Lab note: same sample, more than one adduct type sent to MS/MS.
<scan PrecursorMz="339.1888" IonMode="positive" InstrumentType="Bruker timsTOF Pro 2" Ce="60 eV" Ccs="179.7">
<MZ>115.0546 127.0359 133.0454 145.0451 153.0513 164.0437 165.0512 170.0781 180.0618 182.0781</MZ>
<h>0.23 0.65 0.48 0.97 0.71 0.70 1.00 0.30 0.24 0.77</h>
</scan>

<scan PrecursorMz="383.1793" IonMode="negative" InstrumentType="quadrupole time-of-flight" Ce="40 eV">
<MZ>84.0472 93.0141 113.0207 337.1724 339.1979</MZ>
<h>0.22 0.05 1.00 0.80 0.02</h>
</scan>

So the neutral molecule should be 338.1815 from 339.1888 as [M+H]+; 338.1811 from 383.1793 as [M+HCOO]-.
{"formula": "C18H24F2N2O2", "fragments": "from the [M+H]+ precursor, 182.0781 C10H10F2N+, 165.0512 C10H7F2+, 164.0437 C10H6F2+, 153.0513 C9H7F2+, 145.0451 C10H6F+", "smiles": "C1COCC1C(=O)NC1CCN(C(C)C)C1c1ccc(F)c(F)c1", "name": "N-[2-(3,4-difluorophenyl)-1-(propan-2-yl)pyrrolidin-3-yl]oxolane-3-carboxamide"}
